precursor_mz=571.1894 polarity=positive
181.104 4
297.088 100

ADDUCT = [2M+Na]+
FORMULA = C11H18N2O4S
FRAGMENTS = 297.088 C11H18N2NaO4S+
RDBE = 4
SMILES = CCS(=O)(=O)CC(C)N(C)C(=O)c1cc(C)no1
INSTRUMENT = Bruker timsTOF Pro 2
COLLISION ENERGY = 40 eV
CCS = 219.9
